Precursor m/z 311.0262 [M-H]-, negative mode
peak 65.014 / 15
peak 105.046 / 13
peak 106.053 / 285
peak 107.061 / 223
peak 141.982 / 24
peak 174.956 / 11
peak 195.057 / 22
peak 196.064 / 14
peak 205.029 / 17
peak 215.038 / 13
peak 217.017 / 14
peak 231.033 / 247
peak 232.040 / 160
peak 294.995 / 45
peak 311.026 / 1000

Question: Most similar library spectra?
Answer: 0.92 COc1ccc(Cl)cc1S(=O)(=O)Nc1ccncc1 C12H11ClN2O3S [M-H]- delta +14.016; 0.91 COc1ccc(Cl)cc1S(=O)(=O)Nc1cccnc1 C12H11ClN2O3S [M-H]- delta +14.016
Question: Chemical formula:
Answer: C13H13ClN2O3S
Question: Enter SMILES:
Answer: COc1ccc(Cl)cc1S(=O)(=O)Nc1ccnc(C)c1
Question: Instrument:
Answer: Orbitrap ID-X
Question: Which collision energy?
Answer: NCE 20/45/60 merged
